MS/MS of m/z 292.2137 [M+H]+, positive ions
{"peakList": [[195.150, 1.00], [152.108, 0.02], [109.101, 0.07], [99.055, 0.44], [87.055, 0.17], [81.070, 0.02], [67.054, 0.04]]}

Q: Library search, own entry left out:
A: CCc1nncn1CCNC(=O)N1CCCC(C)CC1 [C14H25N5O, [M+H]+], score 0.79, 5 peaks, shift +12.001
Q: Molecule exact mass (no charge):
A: 291.2059
Q: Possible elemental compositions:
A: C15H25N5O (+1.8 ppm), C12H26FN5O2 (-2.2 ppm), C13H30N3O2P (-3.9 ppm), C14H30ClN3O (-4.5 ppm); 7 CHNOPSFCl formulas within 10 ppm
Q: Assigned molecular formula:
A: C15H25N5O
Q: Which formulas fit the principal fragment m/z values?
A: 195.150 C11H19N2O+; 99.055 C4H7N2O+; 87.055 C3H7N2O+
Q: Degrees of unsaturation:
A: 6
Q: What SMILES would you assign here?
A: CCc1nncn1CCNC(=O)N1CCC2CCCCC21
Q: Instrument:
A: Bruker timsTOF Pro 2
Q: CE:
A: 40 eV
Q: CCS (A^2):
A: 170.6
